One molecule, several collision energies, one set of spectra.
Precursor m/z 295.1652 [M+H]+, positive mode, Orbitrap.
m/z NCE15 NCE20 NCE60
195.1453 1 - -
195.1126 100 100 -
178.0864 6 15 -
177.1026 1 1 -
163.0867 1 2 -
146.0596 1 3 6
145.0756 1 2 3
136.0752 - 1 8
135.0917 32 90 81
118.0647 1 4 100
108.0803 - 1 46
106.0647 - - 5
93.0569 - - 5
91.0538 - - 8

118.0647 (C8H8N+) becomes the base peak at high energy, while 195.1126 (C10H15N2O2+) holds that role at low energy.
formula	C15H22N2O4
smiles	COC(=O)C(Cc1cccc(N)c1)NC(=O)OC(C)(C)C
name	Methyl 3-(3-aminophenyl)-2-((tert-butoxycarbonyl)amino)propanoate
